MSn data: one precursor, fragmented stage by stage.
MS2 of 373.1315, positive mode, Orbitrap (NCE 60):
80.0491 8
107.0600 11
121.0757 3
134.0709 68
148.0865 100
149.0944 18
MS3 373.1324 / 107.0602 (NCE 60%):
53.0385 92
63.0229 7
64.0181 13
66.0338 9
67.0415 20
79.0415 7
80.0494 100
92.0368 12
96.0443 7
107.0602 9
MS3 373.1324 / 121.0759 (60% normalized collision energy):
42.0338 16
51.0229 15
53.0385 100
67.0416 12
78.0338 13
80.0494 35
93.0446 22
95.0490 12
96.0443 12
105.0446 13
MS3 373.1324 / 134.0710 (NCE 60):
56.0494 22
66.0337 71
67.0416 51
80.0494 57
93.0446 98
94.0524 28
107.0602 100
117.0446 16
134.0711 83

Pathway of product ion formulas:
C18H21N4O3S+, minus C12H14N2O3S gives C6H7N2+
C18H21N4O3S+, minus C11H12N2O3S gives C7H9N2+
C18H21N4O3S+, minus C11H13NO3S gives C7H8N3+
1. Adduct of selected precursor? [M+H]+
2. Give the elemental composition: C18H20N4O3S
3. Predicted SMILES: Cc1ncc(NS(=O)(=O)c2ccc3c(c2)CCCC(=O)N3)c(C2CC2)n1
